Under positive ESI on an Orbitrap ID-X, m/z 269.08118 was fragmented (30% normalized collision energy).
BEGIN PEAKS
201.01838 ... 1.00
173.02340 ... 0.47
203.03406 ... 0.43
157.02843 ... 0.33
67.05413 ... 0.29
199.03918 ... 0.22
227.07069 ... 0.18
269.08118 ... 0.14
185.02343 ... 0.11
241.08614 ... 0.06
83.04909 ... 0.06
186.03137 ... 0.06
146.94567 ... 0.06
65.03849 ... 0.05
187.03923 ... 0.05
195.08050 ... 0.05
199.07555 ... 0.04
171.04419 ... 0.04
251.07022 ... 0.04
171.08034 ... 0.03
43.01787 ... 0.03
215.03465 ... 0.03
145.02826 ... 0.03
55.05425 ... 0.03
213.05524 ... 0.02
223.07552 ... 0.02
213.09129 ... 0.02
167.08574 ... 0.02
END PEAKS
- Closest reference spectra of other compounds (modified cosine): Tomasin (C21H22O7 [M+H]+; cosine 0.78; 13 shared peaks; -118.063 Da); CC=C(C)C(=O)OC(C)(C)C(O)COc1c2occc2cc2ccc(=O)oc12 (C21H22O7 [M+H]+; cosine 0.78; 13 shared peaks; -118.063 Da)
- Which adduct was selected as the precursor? [M+H-H2O]+
- Top-ranked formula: C16H14O5
- Compound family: Phenylpropanoids and polyketides > Coumarins and derivatives > Furanocoumarins
- What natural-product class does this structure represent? Shikimates and Phenylpropanoids > Coumarins > Furocoumarins
- Canonical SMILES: c1(=O)ccc2cc3ccoc3c(OCC3OC3(C)C)c2o1
- Chemical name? Heraclenin
